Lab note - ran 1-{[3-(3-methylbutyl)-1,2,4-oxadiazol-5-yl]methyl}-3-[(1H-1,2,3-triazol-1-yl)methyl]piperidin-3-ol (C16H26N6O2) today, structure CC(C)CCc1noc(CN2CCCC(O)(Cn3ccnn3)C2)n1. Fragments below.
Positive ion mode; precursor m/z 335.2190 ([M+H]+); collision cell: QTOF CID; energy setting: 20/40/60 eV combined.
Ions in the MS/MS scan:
96.082 (9) C6H10N+; 98.061 (5) C5H8NO+; 99.068 (2); 110.097 (4) C7H12N+; 112.077 (4) C6H10NO+; 126.092 (5) C7H12NO+; 164.072 (3); 167.119 (3) C9H15N2O+; 195.126 (100) C9H15N4O+; 335.220 (9) C16H27N6O2+
